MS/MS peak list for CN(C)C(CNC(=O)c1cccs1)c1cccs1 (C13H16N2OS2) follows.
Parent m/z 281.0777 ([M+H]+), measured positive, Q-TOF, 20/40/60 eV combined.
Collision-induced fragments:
m/z (Th)	I
82.9953	0.048
110.9903	1.000
112.9866	0.056
152.0168	0.040
236.0201	0.278
238.0165	0.034
CCS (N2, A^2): 161.0
